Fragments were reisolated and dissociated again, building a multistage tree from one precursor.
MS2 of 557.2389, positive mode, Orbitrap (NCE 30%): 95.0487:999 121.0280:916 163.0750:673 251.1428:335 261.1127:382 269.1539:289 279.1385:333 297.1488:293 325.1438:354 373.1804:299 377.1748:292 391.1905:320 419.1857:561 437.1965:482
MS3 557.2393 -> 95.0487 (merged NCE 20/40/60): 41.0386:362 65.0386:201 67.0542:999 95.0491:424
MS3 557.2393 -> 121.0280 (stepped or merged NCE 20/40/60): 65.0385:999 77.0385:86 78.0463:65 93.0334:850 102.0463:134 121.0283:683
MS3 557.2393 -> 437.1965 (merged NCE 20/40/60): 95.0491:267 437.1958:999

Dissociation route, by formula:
C30H37O10+ -(C24H30O9)-> C6H7O+
C30H37O10+ -(C23H32O8)-> C7H5O2+
C30H37O10+ -(C4H8O4)-> C26H29O6+
- Determine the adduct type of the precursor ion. [M+H-H2O]+
- Molecular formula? C30H38O11
- Class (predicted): Lipids and lipid-like molecules > Prenol lipids
- Biosynthesis-based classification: Terpenoids; Triterpenoids; Limonoids
- Compound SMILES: CC(=O)OC1CC(O)C23COC(O)C1(C)C2CC(O)C1(C)C2C(=O)CC(c4ccoc4)C2(C)C(OC(C)=O)C(=O)C13
- What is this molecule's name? Isochuanliansu
- Organisms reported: Melia azedarach
